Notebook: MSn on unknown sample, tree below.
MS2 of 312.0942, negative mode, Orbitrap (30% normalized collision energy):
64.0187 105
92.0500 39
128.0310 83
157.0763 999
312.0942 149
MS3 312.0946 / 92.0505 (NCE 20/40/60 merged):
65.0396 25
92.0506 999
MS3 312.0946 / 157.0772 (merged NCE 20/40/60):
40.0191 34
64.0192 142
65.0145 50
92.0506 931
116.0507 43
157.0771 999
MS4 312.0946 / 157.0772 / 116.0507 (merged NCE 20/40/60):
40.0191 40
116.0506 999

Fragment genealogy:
C17H12F2N3O-, minus C11H6F2N2O gives C6H6N-
C17H12F2N3O-, minus C7H3F2NO gives C10H9N2-, minus C2H3N gives C8H6N-
- Which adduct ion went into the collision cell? [M-H]-
- Deduce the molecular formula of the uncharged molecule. C17H13F2N3O
- Molecular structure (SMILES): Cc1c(C(=O)Nc2cc(F)cc(F)c2)cnn1-c1ccccc1
